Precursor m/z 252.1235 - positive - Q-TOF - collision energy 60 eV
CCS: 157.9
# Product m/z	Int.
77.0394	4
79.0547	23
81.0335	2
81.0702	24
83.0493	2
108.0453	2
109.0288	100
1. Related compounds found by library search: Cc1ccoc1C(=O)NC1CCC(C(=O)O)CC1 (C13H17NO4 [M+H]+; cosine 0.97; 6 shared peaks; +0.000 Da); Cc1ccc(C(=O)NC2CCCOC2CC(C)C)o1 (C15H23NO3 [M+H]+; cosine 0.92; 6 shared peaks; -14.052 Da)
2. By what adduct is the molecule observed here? [M+H]+
3. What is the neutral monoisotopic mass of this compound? 251.1158
4. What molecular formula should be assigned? C13H17NO4
5. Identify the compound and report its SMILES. Cc1occc1C(=O)NC1CCC(C(=O)O)CC1
